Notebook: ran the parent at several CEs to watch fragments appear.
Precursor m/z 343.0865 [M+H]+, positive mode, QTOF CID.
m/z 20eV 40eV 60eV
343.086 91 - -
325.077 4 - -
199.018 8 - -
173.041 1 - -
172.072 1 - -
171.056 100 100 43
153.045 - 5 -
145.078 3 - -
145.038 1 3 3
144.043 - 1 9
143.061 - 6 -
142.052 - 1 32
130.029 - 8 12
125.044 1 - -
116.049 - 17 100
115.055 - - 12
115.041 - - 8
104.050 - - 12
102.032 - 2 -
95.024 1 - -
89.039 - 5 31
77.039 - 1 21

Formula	C16H14N4O3S
Smiles	COC(=O)c1sc(NC(=O)c2ccnn2-c2ccccc2)nc1C
Name	methyl 4-methyl-2-(1-phenyl-1H-pyrazole-5-amido)-1,3-thiazole-5-carboxylate
